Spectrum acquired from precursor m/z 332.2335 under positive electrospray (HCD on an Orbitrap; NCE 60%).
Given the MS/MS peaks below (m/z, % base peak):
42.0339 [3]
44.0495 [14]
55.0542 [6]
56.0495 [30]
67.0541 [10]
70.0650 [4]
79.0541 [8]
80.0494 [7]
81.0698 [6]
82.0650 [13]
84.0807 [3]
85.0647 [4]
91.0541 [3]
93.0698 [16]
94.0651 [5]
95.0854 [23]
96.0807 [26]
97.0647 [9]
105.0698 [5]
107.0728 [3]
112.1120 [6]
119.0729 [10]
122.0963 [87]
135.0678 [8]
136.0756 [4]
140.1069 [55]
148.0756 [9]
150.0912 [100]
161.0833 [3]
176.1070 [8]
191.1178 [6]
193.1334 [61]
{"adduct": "[M+H]+", "precursor_ion": "C19H30N3O2+", "formula": "C19H29N3O2", "groups": "amide; methoxy; secondary amine; aniline nitrogen; benzene ring; piperidine; piperazine", "smiles": "COc1cccc(N2CCN(C(=O)CCC3CCNCC3)CC2)c1"}
